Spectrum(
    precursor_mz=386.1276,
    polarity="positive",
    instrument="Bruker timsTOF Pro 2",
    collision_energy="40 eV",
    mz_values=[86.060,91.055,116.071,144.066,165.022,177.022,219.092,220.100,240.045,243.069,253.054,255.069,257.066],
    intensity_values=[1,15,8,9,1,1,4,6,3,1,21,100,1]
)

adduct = [M+H]+
candidate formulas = C20H20ClN3O3 (+2.6 ppm), C17H24Cl2F3NO (+4.2 ppm), C10H17F6N5O4 (+4.8 ppm), C17H24ClN3O3S (-6.1 ppm), C20H17F2N3O3 (-9.0 ppm); 121 CHNOPSFCl formulas within 10 ppm
formula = C20H20ClN3O3
fragments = 255.069 C15H12ClN2+; 253.054 C15H10ClN2+; 91.055 C7H7+
diagnostic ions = 91.055 = benzyl/tropylium
smiles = O=C(O)C1COCCN1Cc1nc2cc(Cl)ccc2n1Cc1ccccc1
